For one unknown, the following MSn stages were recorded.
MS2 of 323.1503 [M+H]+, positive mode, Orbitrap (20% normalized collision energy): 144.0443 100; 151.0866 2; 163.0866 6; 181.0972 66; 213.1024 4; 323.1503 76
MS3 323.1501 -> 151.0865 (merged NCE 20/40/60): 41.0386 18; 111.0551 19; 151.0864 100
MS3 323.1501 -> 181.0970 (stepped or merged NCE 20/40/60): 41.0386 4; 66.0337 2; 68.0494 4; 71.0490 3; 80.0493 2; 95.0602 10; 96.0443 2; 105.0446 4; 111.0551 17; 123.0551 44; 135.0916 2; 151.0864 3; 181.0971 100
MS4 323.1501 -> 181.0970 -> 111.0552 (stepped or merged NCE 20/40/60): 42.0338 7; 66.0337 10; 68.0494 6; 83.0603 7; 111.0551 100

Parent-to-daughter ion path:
C18H19N4O2+ -(C10H8N2O)-> C8H11N2O+
- Assigned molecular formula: C18H18N4O2
- Give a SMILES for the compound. Cc1ccc(=O)n(CC2CN(C(=O)c3ccc4cc[nH]c4c3)C2)n1
